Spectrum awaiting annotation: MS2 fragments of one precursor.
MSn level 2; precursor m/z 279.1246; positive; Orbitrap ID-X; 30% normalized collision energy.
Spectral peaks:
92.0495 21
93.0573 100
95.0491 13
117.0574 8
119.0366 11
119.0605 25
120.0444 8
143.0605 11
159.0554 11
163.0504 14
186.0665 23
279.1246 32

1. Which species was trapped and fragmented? [M+H]+
2. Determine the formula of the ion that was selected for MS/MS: C16H15N4O+
3. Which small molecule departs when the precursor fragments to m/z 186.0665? C6H7N
4. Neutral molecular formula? C16H14N4O
5. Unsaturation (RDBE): 12
6. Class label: Amino acids, peptides, and analogues
7. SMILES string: CC1=NN(c2ccccc2)C(=O)C1N=Nc1ccccc1
